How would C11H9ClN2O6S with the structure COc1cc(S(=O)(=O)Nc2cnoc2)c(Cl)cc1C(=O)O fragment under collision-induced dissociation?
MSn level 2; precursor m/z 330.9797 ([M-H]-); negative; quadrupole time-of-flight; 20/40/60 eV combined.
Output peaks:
330.980/6 (C11H8ClN2O6S-); 286.990/4 (C10H8ClN2O4S-); 248.964/79 (C8H6ClO5S-); 204.973/5 (C7H6ClO3S-); 200.996/8; 185.001/100 (C8H6ClO3-); 149.025/19 (C8H5O3-); 141.011/3 (C7H6ClO-); 135.009/24 (C7H3O3-); 126.995/3 (C6H4ClO-); 125.987/2; 105.035/34 (C7H5O-); 89.004/3; 75.025/14
Ion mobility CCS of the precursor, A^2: 163.6
